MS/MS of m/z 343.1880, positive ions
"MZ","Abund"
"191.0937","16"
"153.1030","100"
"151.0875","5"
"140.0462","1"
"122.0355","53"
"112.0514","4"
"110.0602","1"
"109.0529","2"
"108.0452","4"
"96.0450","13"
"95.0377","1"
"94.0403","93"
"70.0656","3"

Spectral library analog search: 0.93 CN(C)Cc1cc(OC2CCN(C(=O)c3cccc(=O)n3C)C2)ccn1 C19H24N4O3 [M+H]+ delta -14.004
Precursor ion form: [M+H]+
Formula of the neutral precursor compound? C17H22N6O2
Which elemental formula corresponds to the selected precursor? C17H23N6O2+
Label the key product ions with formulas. 153.1030 C8H13N2O+, 122.0355 C5H4N3O+, 94.0403 C4H4N3+
Motif-indicating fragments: 70.0656 = pyrrolinium (proline/pyrrolidine immonium)
Number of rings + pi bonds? 10
Give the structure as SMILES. CN(C)Cc1cc(OC2CCN(C(=O)c3nccnc3N)C2)ccn1
Which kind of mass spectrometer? Bruker timsTOF Pro 2
Which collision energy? 40 eV
Collision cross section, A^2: 172.3
